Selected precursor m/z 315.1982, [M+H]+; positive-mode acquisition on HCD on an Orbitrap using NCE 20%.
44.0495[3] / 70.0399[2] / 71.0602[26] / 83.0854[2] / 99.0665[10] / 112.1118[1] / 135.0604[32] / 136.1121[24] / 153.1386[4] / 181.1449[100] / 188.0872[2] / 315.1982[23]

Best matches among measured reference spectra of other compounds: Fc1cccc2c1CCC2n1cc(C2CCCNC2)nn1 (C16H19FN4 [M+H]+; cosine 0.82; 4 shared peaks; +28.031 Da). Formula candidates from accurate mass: C18H23FN4 (+0.8 ppm), C14H28F2O5 (+1.4 ppm), C17H30O3S (-2.0 ppm), C15H24F2N4O (-2.8 ppm); 7 CHNOPSFCl formulas within 5 ppm. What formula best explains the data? C18H23FN4. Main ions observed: 181.1449 C9H17N4+, 135.0604 C9H8F+, 99.0665 C3H7N4+. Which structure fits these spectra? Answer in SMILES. Fc1cccc2c1CCC2n1cc(CNC2CCCCC2)nn1.
